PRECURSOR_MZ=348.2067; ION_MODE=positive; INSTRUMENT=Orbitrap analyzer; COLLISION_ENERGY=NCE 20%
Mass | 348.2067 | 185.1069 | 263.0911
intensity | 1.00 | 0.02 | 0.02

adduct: [M+H]+
formula: C22H25N3O
smiles: c1cccc(C(CC)C(=O)NCCc2ccc(-c3ccnn3C)cc2)c1
